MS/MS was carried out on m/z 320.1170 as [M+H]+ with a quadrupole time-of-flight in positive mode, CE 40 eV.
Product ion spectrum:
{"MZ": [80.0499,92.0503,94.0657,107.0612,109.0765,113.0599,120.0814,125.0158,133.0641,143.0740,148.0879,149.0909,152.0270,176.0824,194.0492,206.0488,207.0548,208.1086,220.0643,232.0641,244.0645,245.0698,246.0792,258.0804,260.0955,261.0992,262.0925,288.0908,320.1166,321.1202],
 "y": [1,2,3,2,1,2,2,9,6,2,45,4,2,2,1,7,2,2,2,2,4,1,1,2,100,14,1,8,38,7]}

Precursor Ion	C16H19ClN3O2+
Fragments	288.0908 C15H15ClN3O+, 260.0955 C14H15ClN3+, 244.0645 C13H11ClN3+, 206.0488 C10H9ClN3+, 125.0158 C7H6Cl+
Formula	C16H18ClN3O2
Rdbe	9
Groups	ester; methoxy; benzene ring; aryl chloride
Smiles	COC(=O)C1CCc2nnc(Cc3ccc(Cl)cc3)n2CC1
